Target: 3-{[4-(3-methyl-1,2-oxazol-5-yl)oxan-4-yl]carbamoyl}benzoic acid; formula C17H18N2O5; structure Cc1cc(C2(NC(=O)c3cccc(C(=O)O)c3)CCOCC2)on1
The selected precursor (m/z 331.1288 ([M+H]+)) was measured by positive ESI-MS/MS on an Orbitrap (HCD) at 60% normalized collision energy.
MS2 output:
82.028 <1.00> C4H4NO+
83.049 <0.52> C5H7O+
136.075 <0.38> C8H10NO+
67.054 <0.29> C5H7+
149.023 <0.23> C8H5O3+
79.054 <0.23> C6H7+
95.049 <0.18> C6H7O+
105.033 <0.17> C7H5O+
